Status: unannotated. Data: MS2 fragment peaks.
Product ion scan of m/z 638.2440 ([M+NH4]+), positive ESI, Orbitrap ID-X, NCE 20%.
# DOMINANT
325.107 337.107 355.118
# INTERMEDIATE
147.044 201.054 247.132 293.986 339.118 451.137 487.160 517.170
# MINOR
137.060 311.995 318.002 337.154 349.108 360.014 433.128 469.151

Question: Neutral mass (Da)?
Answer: 620.2105
Question: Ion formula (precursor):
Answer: C30H40NO14+
Question: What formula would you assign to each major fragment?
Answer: 517.170 C26H29O11+, 355.118 C20H19O6+, 337.107 C20H17O5+, 325.107 C19H17O5+, 147.044 C9H7O2+
Question: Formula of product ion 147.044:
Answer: C9H7O2+
Question: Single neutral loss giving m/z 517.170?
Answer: C4H11NO3
Question: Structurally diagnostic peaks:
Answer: 147.044 = coumaroyl acylium
Question: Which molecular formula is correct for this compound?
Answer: C30H36O14
Question: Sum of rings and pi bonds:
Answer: 13
Question: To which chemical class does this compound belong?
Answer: Phenylpropanoids and polyketides / 2-arylbenzofuran flavonoids
Question: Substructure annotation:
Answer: carboxylic acid; ester; phenol; alcohol; methoxy; glycoside; benzene ring
Question: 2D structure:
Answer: OC(=O)C(C)(C)OC1OC(COC(=O)C=Cc2cc(OC)c3c(c2)C(CO)C(c2ccc(O)c(OC)c2)O3)C(O)C(O)C1O
